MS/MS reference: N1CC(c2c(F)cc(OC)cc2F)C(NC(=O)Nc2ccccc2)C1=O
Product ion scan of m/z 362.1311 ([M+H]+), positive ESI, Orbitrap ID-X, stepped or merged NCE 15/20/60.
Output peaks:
- mz:135.0479 ab:4
- mz:151.0428 ab:8
- mz:166.0665 ab:29
- mz:169.0461 ab:13
- mz:171.0619 ab:11
- mz:186.0727 ab:76
- mz:198.0728 ab:5
- mz:243.0943 ab:100
